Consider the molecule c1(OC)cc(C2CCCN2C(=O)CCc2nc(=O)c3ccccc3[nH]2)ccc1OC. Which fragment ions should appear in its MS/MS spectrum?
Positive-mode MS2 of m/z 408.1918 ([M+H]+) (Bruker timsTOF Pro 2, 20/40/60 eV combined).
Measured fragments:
strong (>30%): 173.072 201.067 208.134 408.193
medium (5-30%): 160.089 191.108
weak (<5%): 130.066 132.046 155.061
Ion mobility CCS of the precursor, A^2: 201.9
